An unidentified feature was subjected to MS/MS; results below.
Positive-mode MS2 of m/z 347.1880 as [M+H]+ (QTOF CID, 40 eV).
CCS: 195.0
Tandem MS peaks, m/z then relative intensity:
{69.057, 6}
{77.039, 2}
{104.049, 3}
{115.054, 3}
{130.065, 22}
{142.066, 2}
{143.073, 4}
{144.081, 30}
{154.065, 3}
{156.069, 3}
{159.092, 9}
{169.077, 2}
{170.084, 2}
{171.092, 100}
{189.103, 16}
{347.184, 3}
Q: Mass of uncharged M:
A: 346.1794
Q: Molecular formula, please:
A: C21H22N4O
Q: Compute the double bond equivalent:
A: 13
Q: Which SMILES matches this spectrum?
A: Cc1nn(-c2ccccc2)cc1CNc1ccc2c(c1)CCCC(=O)N2
